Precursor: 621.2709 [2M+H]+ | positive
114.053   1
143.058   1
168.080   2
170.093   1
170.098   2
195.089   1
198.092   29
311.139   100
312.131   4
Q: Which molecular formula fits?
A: C18H18N2O3
Q: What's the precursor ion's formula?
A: C36H37N4O6+
Q: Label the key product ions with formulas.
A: 311.139 C18H19N2O3+; 198.092 C13H12NO+
Q: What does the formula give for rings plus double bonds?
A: 11
Q: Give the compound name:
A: 1-[5-(4-methylphenyl)pyridine-3-carbonyl]pyrrolidine-3-carboxylic acid
Q: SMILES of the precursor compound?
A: Cc1ccc(-c2cncc(C(=O)N3CCC(C(=O)O)C3)c2)cc1
Q: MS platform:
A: Bruker timsTOF Pro 2
Q: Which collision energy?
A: 60 eV
Q: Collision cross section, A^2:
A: 251.5
